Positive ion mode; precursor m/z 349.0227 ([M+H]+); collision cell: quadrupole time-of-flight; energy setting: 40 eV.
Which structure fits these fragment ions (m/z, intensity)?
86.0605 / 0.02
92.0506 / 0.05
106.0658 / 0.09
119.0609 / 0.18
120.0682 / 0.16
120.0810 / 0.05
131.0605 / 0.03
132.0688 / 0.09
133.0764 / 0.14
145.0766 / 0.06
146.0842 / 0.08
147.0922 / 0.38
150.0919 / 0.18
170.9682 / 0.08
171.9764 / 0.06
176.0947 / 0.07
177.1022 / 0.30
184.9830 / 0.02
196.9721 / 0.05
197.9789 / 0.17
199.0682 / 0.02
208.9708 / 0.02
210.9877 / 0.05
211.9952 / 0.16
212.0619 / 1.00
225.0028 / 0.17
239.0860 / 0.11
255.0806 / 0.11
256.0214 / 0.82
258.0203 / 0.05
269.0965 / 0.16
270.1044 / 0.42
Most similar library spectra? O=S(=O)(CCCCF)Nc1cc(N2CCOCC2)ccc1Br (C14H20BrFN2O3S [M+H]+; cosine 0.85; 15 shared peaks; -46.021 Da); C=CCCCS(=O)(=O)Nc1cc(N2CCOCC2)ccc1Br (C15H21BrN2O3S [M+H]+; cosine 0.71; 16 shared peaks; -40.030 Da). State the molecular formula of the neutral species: C12H17BrN2O3S. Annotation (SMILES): CCS(=O)(=O)Nc1cc(N2CCOCC2)ccc1Br.
